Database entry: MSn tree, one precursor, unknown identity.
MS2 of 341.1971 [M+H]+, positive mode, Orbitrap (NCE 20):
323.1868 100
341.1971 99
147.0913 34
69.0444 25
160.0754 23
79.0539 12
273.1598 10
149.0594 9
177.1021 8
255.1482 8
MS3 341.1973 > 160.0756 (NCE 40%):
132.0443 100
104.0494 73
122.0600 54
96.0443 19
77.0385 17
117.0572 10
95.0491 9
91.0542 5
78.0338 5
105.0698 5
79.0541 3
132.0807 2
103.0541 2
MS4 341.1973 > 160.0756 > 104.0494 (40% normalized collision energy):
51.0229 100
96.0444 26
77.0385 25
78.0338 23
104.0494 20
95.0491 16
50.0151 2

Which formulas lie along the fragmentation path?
C19H25N4O2+ -(C9H15N3O)-> C10H10NO+ -(C3H4O)-> C7H6N+
FORMULA: C19H24N4O2
SMILES: O=C(NC1CC(Cn2cccn2)CC1O)c1ccc(C2CCC2)nc1
